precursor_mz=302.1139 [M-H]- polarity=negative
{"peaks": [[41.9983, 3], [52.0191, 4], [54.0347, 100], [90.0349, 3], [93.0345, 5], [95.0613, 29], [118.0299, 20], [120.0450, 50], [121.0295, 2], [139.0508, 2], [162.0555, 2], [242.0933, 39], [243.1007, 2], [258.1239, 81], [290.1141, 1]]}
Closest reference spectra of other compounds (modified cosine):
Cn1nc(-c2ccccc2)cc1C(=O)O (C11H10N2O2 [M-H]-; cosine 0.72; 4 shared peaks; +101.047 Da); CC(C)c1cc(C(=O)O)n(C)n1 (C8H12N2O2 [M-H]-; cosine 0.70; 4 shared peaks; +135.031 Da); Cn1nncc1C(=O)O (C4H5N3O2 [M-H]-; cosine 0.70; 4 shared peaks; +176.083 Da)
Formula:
C15H17N3O4
Functional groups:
carboxylic acid; amide; methoxy; benzene ring; pyrazole
Write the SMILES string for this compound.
COc1ccc(C(NC(=O)c2cc(C)nn2C)C(=O)O)cc1
Instrument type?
Orbitrap ID-X, MSn scans merged into one pseudo-MS2
Which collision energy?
merged NCE 15/20/40/60
